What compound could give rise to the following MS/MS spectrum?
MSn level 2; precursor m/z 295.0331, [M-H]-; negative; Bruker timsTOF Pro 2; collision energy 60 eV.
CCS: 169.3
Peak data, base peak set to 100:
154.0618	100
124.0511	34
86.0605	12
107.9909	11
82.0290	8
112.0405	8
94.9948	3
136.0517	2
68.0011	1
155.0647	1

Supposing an [M-H]- ion, M works out to 295.0331 + 1.0073 = 296.0404 Da.
Searched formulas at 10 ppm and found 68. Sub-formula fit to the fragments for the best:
C11H12N4O2S2 +0.7 ppm, 100%
C8H13FN4O3S2 -3.2 ppm, 100%
C8H10F2N4O4S +4.4 ppm, 100%
C9H17N2O3PS2 -4.9 ppm, 100%
Rather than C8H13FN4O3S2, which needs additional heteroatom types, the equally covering C11H12N4O2S2 is selected (+0.7 ppm, RDBE 8).
Top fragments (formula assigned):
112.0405 C5H6NO2-, loss of C6H5N3S2
86.0605 C4H8NO-, loss of C7H3N3OS2
82.0290 C4H4NO-, loss of C7H7N3OS2
Substructures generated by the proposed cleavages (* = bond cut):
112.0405 *C(=O)N1CCOCC1
86.0605 *N1CCOCC1
The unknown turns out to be N-[5-(thiophen-3-yl)-1,3,4-thiadiazol-2-yl]morpholine-4-carboxamide; its formula is C11H12N4O2S2 and its SMILES is O=C(Nc1nnc(-c2ccsc2)s1)N1CCOCC1.
